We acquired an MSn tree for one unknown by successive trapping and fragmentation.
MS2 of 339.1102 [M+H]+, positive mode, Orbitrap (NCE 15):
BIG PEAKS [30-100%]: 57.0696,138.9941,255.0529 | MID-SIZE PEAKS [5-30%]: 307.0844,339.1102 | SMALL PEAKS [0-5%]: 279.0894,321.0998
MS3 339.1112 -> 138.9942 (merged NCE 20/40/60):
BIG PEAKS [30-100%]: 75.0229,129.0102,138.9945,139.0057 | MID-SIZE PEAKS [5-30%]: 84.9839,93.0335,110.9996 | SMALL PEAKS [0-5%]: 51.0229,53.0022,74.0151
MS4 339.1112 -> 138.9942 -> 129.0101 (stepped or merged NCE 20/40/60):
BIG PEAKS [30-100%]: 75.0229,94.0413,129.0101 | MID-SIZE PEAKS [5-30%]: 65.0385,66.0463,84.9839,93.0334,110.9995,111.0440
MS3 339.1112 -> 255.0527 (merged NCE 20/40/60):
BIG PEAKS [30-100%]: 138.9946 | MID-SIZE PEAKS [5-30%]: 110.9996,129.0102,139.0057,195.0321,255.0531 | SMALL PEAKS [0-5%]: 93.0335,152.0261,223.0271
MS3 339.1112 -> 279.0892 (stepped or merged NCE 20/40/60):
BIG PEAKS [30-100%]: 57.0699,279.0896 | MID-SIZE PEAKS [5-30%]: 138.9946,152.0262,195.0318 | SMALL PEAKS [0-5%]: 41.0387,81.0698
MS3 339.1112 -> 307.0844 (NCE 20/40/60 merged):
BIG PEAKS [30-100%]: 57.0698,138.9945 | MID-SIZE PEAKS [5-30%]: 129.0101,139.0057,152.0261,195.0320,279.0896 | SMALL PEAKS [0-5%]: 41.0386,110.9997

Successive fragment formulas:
C16H20ClN2O4+ -(C9H16N2O3)-> C7H4ClO+
C16H20ClN2O4+ -(C5H8O)-> C11H12ClN2O3+
C16H20ClN2O4+ -(C2H4O2)-> C14H16ClN2O2+
C16H20ClN2O4+ -(CH4O)-> C15H16ClN2O3+
formula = C16H19ClN2O4
smiles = COC(=O)C1=NN(C(=O)c2cccc(Cl)c2)C(O)(C(C)(C)C)C1
